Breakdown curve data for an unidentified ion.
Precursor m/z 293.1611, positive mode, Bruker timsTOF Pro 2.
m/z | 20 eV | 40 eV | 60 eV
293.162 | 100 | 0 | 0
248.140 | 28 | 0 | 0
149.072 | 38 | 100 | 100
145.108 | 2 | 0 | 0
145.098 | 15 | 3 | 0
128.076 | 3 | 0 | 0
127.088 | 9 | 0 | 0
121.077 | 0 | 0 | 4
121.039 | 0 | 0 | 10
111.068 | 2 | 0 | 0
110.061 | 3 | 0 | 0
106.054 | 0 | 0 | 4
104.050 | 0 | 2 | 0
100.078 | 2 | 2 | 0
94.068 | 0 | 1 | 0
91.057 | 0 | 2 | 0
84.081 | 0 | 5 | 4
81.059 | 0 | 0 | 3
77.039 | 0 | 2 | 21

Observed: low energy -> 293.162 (C14H21N4O3+) base peak; high energy -> 149.072 (C8H9N2O+) base peak.
1. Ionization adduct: [M+H]+
2. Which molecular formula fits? C14H20N4O3
3. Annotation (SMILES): NC(=O)C1(O)CCCN(C(=O)c2[nH]nc3c2CCCC3)C1
4. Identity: 3-hydroxy-1-(4,5,6,7-tetrahydro-2H-indazole-3-carbonyl)piperidine-3-carboxamide
